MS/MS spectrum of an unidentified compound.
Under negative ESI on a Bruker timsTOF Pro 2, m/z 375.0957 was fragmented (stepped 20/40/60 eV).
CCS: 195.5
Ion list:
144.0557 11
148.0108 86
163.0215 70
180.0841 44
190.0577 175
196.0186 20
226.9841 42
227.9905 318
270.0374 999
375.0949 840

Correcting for [M-H]-, the parent compound comes out at 375.0957 + 1.0073 = 376.1030 Da.
144 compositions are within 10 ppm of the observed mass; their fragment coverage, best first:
C17H20N4O2S2 +0.6 ppm, 100%
C17H17F5N2S -0.8 ppm, 100%
C12H21ClN8S2 +2.8 ppm, 100%
Fragments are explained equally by C17H20N4O2S2 and C17H17F5N2S; identified formula C17H20N4O2S2 (+0.6 ppm, RDBE 10).
Subformula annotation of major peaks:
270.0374 C10H12N3O2S2-, loss of C7H7N
227.9905 C7H6N3O2S2-, loss of C10H13N
226.9841 C7H5N3O2S2-, loss of C10H14N
190.0577 C10H10N2S-, loss of C7H9N2O2S
Everything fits CCCn1c(SCCc2ccncc2)nc2cc(S(N)(=O)=O)ccc21, a C17H20N4O2S2 molecule.
